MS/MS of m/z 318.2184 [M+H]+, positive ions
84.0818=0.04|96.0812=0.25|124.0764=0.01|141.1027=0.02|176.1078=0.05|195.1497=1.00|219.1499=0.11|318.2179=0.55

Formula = C18H27N3O2
Precursor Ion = C18H28N3O2+
Groups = amide, methoxy, tertiary amine, aniline nitrogen, benzene ring, piperidine
Smiles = C1CN(CC(=O)N(C)C2CC2)CCC1Nc1ccccc1OC
Instrument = Bruker timsTOF Pro 2
Collision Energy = 20 eV
Ccs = 180.2
